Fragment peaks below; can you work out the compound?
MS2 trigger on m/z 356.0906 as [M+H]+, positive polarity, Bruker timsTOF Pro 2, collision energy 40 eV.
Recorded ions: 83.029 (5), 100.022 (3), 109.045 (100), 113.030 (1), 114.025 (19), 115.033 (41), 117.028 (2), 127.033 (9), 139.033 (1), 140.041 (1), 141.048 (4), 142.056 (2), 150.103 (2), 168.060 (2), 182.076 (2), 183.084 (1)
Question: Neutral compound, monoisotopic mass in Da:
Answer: 355.0824
Question: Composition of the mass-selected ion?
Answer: C15H19FN3O2S2+
Question: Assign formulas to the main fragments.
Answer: 141.048 C6H9N2S+; 127.033 C5H7N2S+; 115.033 C4H7N2S+; 114.025 C4H6N2S+; 109.045 C7H6F+
Question: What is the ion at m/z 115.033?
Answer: C4H7N2S+
Question: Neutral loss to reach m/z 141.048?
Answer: C9H10FNO2S
Question: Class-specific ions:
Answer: 109.045 = fluorobenzyl
Question: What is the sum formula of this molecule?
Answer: C15H18FN3O2S2
Question: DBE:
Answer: 8
Question: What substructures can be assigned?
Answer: aniline nitrogen, sulfonamide, benzene ring, piperazine, thiazole, aryl fluoride
Question: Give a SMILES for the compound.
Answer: Cc1csc(N2CCN(S(=O)(=O)Cc3cccc(F)c3)CC2)n1
